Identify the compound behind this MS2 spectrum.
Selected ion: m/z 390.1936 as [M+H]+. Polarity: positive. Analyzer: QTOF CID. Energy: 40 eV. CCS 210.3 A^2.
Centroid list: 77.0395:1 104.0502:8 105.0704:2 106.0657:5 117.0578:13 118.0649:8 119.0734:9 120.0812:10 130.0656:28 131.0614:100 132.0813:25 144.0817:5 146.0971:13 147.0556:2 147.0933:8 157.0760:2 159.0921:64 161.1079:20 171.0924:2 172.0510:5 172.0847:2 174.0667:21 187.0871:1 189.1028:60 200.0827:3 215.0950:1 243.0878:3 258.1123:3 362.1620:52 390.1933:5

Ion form [M+H]+; neutral M computed as 390.1936 - 1.0073 = 389.1863.
79 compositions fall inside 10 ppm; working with C22H23N5O2 (+3.0 ppm; RDBE 14).
Peak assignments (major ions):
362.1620 C20H20N5O2+, loss of ethylene (C2H4)
189.1028 C11H13N2O+, loss of C11H11N3O
174.0667 C9H8N3O+, loss of C13H16N2O
161.1079 C10H13N2+, loss of C12H11N3O2
159.0921 C10H11N2+, loss of C12H13N3O2
146.0971 C10H12N+, loss of C12H12N4O2
132.0813 C9H10N+, loss of C13H14N4O2
131.0614 C8H7N2+, loss of C14H17N3O2
130.0656 C9H8N+, loss of C13H16N4O2
Here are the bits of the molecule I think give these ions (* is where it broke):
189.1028 *C(=O)N1CCN(c2ccccc2)CC1
161.1079 *N1CCN(c2ccccc2)CC1
159.0921 *N1CCN(c2ccccc2)CC1
146.0971 *CCN(CC*)c1ccccc1
Annotated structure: 1-phenyl-4-{3-[1-(pyridin-4-yl)cyclobutyl]-1,2,4-oxadiazole-5-carbonyl}piperazine (C22H23N5O2), O=C(c1nc(C2(c3ccncc3)CCC2)no1)N1CCN(c2ccccc2)CC1
